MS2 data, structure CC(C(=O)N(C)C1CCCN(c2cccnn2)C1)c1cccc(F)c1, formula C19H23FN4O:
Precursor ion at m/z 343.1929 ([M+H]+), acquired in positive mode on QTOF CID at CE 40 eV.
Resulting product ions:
Mass	162.1032	193.1457	108.0560	123.0612	134.0720	103.0546	120.0564
rel. int.	100	32	23	19	14	5	4
ann	-	-	C5H6N3+	C8H8F+	-	C8H7+	-
CCS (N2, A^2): 182.4
